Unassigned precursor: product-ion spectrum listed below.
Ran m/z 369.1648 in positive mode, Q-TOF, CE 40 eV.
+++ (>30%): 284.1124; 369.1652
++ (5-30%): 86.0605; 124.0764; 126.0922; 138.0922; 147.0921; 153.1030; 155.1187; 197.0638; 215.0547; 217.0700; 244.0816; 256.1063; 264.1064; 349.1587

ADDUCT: [M+H]+
NEUTRAL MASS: 368.1572
FORMULA: C16H19F3N6O
RDBE: 9
SMILES: Cc1c(N2CCC(N3CCCC3=O)C2)nn2c(C(F)(F)F)nnc2c1C
NAME: 1'-[7,8-dimethyl-3-(trifluoromethyl)-[1,2,4]triazolo[4,3-b]pyridazin-6-yl]-[1,3'-bipyrrolidin]-2-one
